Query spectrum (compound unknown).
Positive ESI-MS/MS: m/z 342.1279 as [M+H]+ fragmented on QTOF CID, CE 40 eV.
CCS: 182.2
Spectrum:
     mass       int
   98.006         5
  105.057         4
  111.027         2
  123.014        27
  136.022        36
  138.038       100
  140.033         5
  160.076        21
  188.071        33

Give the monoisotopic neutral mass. 341.1198. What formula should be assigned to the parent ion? C18H20N3O2S+. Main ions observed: 188.071 C11H10NO2+, 160.076 C10H10NO+, 138.038 C7H8NS+, 136.022 C7H6NS+, 123.014 C6H5NS+, 105.057 C7H7N+, 98.006 C4H4NS+. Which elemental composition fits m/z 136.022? C7H6NS+. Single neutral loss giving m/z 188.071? C7H10N2S. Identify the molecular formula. C18H19N3O2S. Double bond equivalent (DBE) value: 11. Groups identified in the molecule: amide; lactam; benzene ring; thiazole. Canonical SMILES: c1(N2CCCC2=O)cccc(C(=O)NC(c2nccs2)C2CC2)c1.
